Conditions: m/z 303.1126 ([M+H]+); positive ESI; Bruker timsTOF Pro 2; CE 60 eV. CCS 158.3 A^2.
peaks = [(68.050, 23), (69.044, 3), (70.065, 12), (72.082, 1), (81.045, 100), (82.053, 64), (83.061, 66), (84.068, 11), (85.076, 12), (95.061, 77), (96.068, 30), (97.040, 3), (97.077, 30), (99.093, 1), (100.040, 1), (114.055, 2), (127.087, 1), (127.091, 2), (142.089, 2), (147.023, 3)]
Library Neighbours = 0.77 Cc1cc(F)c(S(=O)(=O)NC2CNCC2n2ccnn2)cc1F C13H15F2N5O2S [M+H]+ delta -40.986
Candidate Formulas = C11H15F5N2O2 (-0.1 ppm), C11H18N4O4S (+1.5 ppm), C9H20FN2O6P (+3.4 ppm); 53 CHNOPSFCl formulas within 10 ppm
Formula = C11H18N4O4S
Smiles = COCC(=O)N1CCN(S(=O)(=O)c2cn(C)cn2)CC1
